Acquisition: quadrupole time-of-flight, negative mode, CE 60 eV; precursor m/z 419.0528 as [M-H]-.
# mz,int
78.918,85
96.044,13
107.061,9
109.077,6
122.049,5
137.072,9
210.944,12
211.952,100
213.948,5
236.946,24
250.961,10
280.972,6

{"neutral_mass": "420.0597", "precursor_ion": "C18H17BrFN4O2-", "fragments": "236.946 C9H3BrFN2-; 211.952 C8H4BrFN-; 210.944 C8H3BrFN-; 96.044 C5H6NO-; 78.918 Br-", "diagnostic_ions": "78.918 = bromide", "formula": "C18H18BrFN4O2", "rdbe": "11", "groups": "amide, benzene ring, indole, morpholine, pyrazole, aryl fluoride, aryl bromide", "smiles": "c1c(Br)cc(F)c2cc(C(=O)N3CCOCC3c3c(C)n[nH]c3C)[nH]c12"}
